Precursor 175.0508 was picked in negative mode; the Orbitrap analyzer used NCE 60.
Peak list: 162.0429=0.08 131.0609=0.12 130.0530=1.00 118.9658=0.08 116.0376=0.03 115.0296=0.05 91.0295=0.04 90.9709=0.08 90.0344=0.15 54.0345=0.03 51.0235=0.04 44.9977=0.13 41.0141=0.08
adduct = [M-H]-
formula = C9H8N2O2
smiles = Cc1c(C(=O)O)ccc2cncn12
